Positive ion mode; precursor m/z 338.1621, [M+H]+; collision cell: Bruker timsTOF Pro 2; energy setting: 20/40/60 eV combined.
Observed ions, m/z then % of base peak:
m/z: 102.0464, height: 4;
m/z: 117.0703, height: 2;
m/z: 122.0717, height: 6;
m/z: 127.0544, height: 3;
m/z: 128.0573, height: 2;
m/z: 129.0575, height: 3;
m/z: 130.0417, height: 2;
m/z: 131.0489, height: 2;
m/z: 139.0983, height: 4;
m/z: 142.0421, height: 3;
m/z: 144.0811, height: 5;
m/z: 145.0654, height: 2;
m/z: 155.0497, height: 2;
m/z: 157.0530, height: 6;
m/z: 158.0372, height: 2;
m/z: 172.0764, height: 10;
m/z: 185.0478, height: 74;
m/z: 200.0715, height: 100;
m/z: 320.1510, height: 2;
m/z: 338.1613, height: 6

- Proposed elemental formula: C18H19N5O2
- Does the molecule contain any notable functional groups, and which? amide; methoxy; benzene ring; pyrimidine
- Candidate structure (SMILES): C(CNc1ncccn1)NC(=O)c1c[nH]cc1-c1ccccc1OC
